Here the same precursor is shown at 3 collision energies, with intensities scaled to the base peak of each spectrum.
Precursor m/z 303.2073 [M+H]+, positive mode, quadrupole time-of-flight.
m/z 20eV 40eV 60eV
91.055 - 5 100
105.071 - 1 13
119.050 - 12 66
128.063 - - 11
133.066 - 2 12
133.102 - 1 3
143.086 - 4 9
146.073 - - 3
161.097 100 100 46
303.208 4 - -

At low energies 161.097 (C11H13O+) dominates the spectrum; 91.055 (C7H7+) does so at high energies.
Interpreted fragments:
161.097 C11H13O+, 133.066 C9H9O+, 128.063 C10H8+, 119.050 C8H7O+, 105.071 C8H9+, 91.055 C7H7+
Top-ranked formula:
C18H26N2O2
Identify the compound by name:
N-{1-[(2,2-dimethyl-2,3-dihydro-1-benzofuran-5-yl)methyl]piperidin-4-yl}acetamide
SMILES:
CC(=O)NC1CCN(Cc2ccc3c(c2)CC(C)(C)O3)CC1
